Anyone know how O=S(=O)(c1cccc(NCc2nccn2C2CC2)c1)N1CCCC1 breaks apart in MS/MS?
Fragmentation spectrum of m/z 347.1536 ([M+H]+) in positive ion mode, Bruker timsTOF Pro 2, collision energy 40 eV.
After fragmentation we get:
(121.0764,100);
(106.0528,15);
(119.0607,8);
(93.0452,4);
(81.0476,3);
(80.0499,3);
(94.0655,2)
CCS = 181.2
